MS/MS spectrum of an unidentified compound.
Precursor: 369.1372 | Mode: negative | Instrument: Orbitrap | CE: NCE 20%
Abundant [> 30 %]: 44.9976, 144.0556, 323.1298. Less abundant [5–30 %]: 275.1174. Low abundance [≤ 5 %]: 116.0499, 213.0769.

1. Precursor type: [M+HCOO]-
2. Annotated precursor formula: C19H18FN4O3-
3. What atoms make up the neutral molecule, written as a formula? C18H17FN4O
4. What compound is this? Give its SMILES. Cc1cccc(C(=O)NCCn2cc(-c3ccccc3)nn2)c1F
